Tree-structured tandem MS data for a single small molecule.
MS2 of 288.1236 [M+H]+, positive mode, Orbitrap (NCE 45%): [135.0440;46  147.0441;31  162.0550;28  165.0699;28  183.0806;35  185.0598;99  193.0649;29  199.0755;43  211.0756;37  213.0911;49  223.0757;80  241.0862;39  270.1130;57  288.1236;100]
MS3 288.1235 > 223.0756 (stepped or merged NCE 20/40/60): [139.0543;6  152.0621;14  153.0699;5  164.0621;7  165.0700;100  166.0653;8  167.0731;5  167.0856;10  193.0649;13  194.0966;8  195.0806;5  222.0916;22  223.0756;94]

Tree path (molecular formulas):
C16H18NO4+ -(CH7NO2)-> C15H11O2+
1. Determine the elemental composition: C16H17NO4
2. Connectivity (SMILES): C1(O)C=C2C3CN(Cc4cc5c(cc43)OCO5)C2CC1O
3. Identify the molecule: Hippagine
